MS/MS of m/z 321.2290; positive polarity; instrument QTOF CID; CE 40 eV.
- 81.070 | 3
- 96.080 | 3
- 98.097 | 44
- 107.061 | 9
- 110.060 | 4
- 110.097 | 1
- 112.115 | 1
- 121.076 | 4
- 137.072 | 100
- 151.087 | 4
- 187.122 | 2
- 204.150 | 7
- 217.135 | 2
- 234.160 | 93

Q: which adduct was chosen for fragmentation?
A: [M+H]+
Q: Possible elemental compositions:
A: C17H28N4O2 (+1.6 ppm), C17H36OS2 (+3.0 ppm), C16H33ClN2O2 (-4.2 ppm), C12H29ClN8 (+4.2 ppm); 14 CHNOPSFCl formulas within 10 ppm
Q: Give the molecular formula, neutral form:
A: C17H28N4O2
Q: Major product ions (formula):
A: 234.160 C13H20N3O+, 204.150 C12H18N3+, 137.072 C7H9N2O+, 107.061 C6H7N2+, 98.097 C6H12N+
Q: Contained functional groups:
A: tertiary amine, piperidine, morpholine, pyrazole
Q: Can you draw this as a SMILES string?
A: C1CCN(Cc2n[nH]c3c2COCC3)C(CN2CCOCC2)C1
